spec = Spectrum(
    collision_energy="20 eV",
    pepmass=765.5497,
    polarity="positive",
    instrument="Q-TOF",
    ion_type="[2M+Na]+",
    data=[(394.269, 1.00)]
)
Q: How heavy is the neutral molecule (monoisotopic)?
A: 371.2797
Q: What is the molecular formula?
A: C20H33N7
Q: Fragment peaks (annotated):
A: 394.269 C20H33N7Na+
